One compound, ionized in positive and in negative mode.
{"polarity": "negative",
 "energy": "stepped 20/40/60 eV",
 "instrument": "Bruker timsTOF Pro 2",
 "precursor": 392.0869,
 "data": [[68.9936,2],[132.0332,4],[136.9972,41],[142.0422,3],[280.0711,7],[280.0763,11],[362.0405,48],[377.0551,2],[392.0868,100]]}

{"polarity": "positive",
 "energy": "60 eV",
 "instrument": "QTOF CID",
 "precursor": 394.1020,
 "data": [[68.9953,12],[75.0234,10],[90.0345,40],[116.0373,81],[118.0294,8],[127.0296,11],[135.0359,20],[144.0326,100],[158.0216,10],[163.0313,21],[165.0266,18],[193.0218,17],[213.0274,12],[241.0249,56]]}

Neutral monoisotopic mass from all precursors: 393.0942 from 392.0869 as [M-H]-; 393.0947 from 394.1020 as [M+H]+.
Formula: C18H14F3N3O4
What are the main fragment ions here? from the [M+H]+ precursor, 213.0274 C9H4F3N2O+; 127.0296 C8H3N2+; 116.0373 C7H4N2+; 75.0234 C6H3+; 68.9953 CF3+
Q: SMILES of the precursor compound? COc1ccc(OC)c(NC(=O)c2ccc(-c3noc(C(F)(F)F)n3)cc2)c1
